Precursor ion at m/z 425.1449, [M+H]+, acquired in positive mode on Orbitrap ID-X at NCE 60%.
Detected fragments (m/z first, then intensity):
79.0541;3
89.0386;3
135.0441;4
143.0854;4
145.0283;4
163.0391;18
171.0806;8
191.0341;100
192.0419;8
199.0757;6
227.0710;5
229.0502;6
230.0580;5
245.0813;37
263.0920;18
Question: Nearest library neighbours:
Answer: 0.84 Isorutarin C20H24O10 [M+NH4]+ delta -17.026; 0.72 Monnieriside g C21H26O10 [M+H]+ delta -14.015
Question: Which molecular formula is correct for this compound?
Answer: C20H24O10
Question: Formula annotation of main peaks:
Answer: 263.0920 C14H15O5+; 245.0813 C14H13O4+; 192.0419 C10H8O4+; 191.0341 C10H7O4+; 163.0391 C9H7O3+
Question: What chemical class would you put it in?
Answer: Coumarins and derivatives / Coumarin glycosides
Question: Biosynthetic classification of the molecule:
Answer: Shikimates and Phenylpropanoids > Coumarins > Furocoumarins
Question: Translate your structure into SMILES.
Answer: CC(C)(O)C1Cc2cc3ccc(=O)oc3c(OC3OC(CO)C(O)C(O)C3O)c2O1
Question: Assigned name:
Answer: Rutarin
